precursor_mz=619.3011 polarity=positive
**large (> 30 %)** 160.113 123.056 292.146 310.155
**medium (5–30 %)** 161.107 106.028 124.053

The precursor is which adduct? [2M+H]+. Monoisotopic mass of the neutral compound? 309.1477. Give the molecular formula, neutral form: C18H19N3O2. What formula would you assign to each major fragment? 292.146 C18H18N3O+, 160.113 C11H14N+, 123.056 C6H7N2O+. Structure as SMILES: Cc1ccc(N2CCCC(NC(=O)c3ccncc3)C2=O)cc1. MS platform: Bruker timsTOF Pro 2. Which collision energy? 60 eV.
